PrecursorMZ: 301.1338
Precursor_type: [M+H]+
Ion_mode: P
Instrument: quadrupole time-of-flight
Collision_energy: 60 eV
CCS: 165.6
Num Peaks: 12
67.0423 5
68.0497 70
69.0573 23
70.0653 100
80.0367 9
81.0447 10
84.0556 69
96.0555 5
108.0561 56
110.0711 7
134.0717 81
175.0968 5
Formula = C12H20N4O3S
Smiles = CCCS(=O)(=O)N1CCC(n2ccc(NC(C)=O)n2)C1
